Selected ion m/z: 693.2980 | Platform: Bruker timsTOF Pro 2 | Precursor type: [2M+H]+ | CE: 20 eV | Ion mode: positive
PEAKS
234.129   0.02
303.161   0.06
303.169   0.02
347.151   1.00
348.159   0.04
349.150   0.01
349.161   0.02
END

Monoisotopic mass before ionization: 346.1441
Precursor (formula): C34H39F2N8O6+
Formula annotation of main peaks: 347.151 C17H20FN4O3+
m/z 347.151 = C17H20FN4O3+
Elemental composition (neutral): C17H19FN4O3
In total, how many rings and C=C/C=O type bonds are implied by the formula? 10
What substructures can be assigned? carboxylic acid; amide; benzene ring; piperidine; aryl fluoride
2D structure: Cc1cc(C(=O)N2CCC(n3cc(C(=O)O)nn3)CC2)cc(C)c1F
